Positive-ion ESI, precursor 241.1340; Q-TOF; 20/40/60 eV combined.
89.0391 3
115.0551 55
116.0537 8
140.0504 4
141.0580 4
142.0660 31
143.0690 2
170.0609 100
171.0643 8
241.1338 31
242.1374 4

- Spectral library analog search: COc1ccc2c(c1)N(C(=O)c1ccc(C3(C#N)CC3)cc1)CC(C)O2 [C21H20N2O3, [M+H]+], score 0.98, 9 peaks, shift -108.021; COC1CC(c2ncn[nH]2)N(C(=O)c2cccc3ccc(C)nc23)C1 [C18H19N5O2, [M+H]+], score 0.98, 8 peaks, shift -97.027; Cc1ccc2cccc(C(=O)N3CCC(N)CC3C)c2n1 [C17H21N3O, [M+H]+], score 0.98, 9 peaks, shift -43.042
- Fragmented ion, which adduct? [M+H]+
- Formulas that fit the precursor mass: C7H18ClFN6 (+0.7 ppm), C15H16N2O (+1.9 ppm), C14H21ClO (-5.7 ppm), C10H22FO3P (-9.7 ppm); 10 CHNOPSFCl formulas within 10 ppm
- Neutral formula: C15H16N2O
- Assign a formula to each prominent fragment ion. 170.0609 C11H8NO+; 142.0660 C10H8N+; 140.0504 C10H6N+
- Neutral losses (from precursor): C4H9N (pyrrolidine) to 170.0609
- Anyone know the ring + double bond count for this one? 9
- Name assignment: 2-methyl-8-(pyrrolidine-1-carbonyl)quinoline
- Top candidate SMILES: Cc1ccc2cccc(C(=O)N3CCCC3)c2n1
